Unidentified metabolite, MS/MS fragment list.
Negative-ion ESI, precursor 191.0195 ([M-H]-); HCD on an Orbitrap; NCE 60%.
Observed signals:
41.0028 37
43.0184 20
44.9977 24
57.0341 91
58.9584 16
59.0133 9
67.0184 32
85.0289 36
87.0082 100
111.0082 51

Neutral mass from [M-H]-: 191.0195 + 1.0073 = 192.0268 Da.
We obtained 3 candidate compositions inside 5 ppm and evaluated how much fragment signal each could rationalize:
C7H7ClF2N2 +1.0 ppm, 0%
C6H8O7 -1.2 ppm, 96%
C5H3F3N4O +4.6 ppm, 9%
Since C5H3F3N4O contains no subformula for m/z 87.0082, and C6H8O7 yields C3H3O3-, the latter is preferred.
Final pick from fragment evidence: C6H8O7, at -1.2 ppm, RDBE 3.
Working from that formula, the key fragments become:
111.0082 C5H3O3-, loss of CH4O4
87.0082 C3H3O3-, loss of C3H4O4
85.0289 C4H5O2-, loss of C2H2O5
67.0184 C4H3O-, loss of C2H4O6
57.0341 C3H5O-, loss of C3H2O6
44.9977 CHO2-, loss of C5H6O5
41.0028 C2HO-, loss of C4H6O6
The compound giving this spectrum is citric acid, C6H8O7, SMILES O=C(O)CC(O)(CC(=O)O)C(=O)O.
Remember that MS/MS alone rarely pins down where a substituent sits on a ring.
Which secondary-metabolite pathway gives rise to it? Fatty acids > Fatty Acids and Conjugates > Hydroxy fatty acids
Isolated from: Caenorhabditis elegans, Aronia melanocarpa, among others
